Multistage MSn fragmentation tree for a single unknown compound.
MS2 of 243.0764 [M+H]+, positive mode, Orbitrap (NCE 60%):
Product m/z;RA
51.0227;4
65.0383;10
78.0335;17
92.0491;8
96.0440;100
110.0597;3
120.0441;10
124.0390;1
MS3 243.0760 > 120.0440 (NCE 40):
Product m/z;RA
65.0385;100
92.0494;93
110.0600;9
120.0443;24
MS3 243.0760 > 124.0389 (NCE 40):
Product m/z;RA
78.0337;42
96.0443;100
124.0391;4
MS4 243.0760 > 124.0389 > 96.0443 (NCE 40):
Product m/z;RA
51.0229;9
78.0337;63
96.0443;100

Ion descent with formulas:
C13H11N2O3+ -(C6H5NO2)-> C7H6NO+
{"formula": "C13H10N2O3", "smiles": "O=C(O)c1ccc(NC(=O)c2ccccn2)cc1", "name": "4-(pyridine-2-amido)benzoic acid"}
